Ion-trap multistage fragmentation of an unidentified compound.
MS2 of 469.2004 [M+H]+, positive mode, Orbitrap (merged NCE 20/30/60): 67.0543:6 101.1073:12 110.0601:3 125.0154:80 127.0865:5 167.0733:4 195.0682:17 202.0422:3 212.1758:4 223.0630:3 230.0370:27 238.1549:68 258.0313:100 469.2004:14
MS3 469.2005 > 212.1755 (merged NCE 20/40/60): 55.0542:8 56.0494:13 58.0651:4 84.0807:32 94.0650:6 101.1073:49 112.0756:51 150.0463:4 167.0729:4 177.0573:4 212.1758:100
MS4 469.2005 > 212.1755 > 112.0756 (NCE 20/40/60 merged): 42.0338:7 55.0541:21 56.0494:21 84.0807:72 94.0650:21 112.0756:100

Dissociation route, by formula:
C25H30ClN4O3+ -(C14H8ClNO2)-> C11H22N3O+ -(C5H12N2)-> C6H10NO+
1. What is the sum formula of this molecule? C25H29ClN4O3
2. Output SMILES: CN1CCN(C(=O)C2CCN(C(=O)c3cc4occc4n3Cc3ccc(Cl)cc3)CC2)CC1
3. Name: 1-(1-{4-[(4-CHLOROPHENYL)METHYL]-4H-FURO[3,2-B]PYRROLE-5-CARBONYL}PIPERIDINE-4-CARBONYL)-4-METHYLPIPERAZINE
